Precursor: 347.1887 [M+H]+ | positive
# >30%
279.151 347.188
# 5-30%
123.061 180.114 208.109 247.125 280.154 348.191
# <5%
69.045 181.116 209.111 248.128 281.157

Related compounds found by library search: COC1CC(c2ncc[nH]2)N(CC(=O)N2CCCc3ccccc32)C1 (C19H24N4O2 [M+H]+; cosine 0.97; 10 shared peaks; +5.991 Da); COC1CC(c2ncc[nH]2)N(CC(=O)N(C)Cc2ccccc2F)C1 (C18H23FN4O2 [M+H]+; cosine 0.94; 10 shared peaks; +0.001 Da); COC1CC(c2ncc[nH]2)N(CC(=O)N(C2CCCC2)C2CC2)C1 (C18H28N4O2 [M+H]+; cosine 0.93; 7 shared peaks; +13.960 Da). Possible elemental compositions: C17H30O5S (+0.1 ppm), C18H23FN4O2 (+2.7 ppm), C15H27ClF4N2 (+4.4 ppm); 44 CHNOPSFCl formulas within 10 ppm. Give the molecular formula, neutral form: C18H23FN4O2. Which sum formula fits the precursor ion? C18H24FN4O2+. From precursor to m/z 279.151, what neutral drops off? C3H4N2. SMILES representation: COC1CC(c2ncc[nH]2)N(CC(=O)NCc2ccc(C)c(F)c2)C1. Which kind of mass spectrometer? Bruker timsTOF Pro 2. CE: 20 eV. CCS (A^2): 188.6.
